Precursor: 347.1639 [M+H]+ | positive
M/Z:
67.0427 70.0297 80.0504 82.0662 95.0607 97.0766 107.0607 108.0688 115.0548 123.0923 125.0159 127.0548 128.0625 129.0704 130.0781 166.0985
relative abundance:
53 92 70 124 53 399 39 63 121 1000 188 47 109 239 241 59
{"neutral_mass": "346.1560", "candidate_formulas": "C18H23ClN4O (+1.7 ppm), C16H22N6OS (-2.8 ppm), C16H28ClN2O2P (-3.1 ppm), C20H23FO4 (-4.1 ppm), C11H25F2N4O4P (-4.4 ppm); 65 CHNOPSFCl formulas within 10 ppm", "formula": "C18H23ClN4O", "fragments": "130.0781 C10H10+, 129.0704 C10H9+, 128.0625 C10H8+, 125.0159 C7H6Cl+, 123.0923 C7H11N2+, 115.0548 C9H7+, 97.0766 C5H9N2+, 82.0662 C5H8N+", "smiles": "Cc1nn(C)cc1C(C)NC(=O)NC(c1ccc(Cl)cc1)C1CC1", "name": "1-[(4-chlorophenyl)(cyclopropyl)methyl]-3-[1-(1,3-dimethyl-1H-pyrazol-4-yl)ethyl]urea", "instrument": "Bruker timsTOF Pro 2", "collision_energy": "60 eV", "ccs": "182.7"}
